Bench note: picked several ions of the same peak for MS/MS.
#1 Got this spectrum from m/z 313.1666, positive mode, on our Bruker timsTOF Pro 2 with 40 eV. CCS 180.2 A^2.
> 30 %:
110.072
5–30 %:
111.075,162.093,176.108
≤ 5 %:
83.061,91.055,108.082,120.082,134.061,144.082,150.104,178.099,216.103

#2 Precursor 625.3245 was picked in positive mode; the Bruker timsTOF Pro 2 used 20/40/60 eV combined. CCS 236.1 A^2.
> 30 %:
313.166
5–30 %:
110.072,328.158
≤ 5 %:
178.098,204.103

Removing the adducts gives 312.1593 from 313.1666 as [M+H]+, 312.1586 from 625.3245 as [2M+H]+.
Deduce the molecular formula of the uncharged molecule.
C17H20N4O2
Fragment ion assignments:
from the [2M+H]+ precursor, 313.166 C17H21N4O2+, 204.103 C12H14NO2+, 178.098 C9H12N3O+, 110.072 C5H8N3+
SMILES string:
N1(c2cnn(C)c2)CC(C(=O)Nc2ccccc2C)CCC1=O
